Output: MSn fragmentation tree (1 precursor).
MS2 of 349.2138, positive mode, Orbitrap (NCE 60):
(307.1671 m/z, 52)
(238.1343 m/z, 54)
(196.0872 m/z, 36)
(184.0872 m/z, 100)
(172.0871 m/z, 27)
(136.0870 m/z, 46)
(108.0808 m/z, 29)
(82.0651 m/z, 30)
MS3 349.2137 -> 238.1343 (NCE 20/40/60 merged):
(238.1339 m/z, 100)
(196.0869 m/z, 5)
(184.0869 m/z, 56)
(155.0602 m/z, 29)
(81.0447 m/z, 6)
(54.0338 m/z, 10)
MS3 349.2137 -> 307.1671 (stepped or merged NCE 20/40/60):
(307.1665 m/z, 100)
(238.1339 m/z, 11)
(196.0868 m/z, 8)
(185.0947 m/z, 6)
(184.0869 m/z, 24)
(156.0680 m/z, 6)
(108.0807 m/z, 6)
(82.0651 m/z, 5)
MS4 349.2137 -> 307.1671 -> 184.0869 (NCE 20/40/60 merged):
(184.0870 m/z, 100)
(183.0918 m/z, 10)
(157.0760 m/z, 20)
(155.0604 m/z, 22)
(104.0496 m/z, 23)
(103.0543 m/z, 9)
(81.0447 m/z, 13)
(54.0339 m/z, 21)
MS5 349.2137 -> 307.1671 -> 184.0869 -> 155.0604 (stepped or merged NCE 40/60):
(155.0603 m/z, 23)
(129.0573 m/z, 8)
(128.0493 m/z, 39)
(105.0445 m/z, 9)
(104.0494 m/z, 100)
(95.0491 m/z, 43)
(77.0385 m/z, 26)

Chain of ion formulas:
C20H25N6+ -(C5H9N3)-> C15H16N3+
C20H25N6+ -(C3H6)-> C17H19N6+ -(C6H9N3)-> C11H10N3+ -(CH3N)-> C10H7N2+
- What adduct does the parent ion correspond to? [M+H]+
- Formula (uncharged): C20H24N6
- Deduced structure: CC(C)n1cnnc1C1CCN(c2ccnc(-c3ccccc3)n2)CC1
